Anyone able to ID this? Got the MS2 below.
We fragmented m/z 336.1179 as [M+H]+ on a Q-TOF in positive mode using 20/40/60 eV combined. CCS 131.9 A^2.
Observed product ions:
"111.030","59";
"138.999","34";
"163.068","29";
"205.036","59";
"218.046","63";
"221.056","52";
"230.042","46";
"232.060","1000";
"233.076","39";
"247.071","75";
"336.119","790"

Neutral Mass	335.1104
Precursor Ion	C16H19FN3O2S+
Fragments	247.071 C13H12FN2S+, 232.060 C13H11FNS+, 221.056 C11H10FN2S+, 218.046 C12H9FNS+, 205.036 C11H8FNS+
Formula	C16H18FN3O2S
Rdbe	9
Groups	amide; alcohol; primary amine; benzene ring; thiazole; aryl fluoride
Smiles	NC(CO)C(=O)NC1CCCc2nc(-c3ccc(F)cc3)sc21
